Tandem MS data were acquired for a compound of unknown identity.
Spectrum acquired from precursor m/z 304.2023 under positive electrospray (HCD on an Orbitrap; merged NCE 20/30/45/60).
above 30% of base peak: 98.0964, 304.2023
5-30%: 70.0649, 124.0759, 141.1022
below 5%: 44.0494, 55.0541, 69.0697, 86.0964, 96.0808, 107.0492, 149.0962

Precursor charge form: [M+H]+
Q: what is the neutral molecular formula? C17H25N3O2
SMILES: CCCOc1ccc(C=NNC(=O)CN2CCCCC2)cc1
